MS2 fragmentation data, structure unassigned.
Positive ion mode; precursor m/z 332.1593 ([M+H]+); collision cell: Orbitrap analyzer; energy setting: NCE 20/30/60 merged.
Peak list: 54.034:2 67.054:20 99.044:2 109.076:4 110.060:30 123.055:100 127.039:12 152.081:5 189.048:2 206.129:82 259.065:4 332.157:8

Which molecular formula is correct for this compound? C17H21N3O4. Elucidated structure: Cc1cc(C(=O)N2CCC(Oc3cc(C)oc(=O)c3)CC2)n(C)n1.
